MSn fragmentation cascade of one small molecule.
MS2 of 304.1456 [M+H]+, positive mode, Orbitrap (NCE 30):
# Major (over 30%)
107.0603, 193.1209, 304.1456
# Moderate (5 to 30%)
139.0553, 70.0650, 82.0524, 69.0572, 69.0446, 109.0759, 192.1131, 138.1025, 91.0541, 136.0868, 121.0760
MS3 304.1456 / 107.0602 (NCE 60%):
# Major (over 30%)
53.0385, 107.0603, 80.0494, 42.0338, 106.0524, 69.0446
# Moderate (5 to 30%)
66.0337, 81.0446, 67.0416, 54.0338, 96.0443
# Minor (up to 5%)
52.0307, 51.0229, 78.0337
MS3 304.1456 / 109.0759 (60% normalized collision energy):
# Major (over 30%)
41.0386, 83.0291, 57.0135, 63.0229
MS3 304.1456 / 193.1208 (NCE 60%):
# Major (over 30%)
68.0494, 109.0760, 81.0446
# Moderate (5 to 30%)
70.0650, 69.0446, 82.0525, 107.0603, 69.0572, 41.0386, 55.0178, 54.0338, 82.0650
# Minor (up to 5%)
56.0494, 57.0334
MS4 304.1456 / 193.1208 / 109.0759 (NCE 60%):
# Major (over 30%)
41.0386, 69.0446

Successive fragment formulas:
C16H19FN3O2+, minus C10H12FNO2 gives C6H7N2+
C16H19FN3O2+, minus C10H10FNO2 gives C6H9N2+
C16H19FN3O2+, minus C6H4FO gives C10H15N3O+, minus C4H6NO gives C6H9N2+
FORMULA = C16H18FN3O2
SMILES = CC(Oc1ccccc1F)C(=O)N1CC(Cn2ccnc2)C1
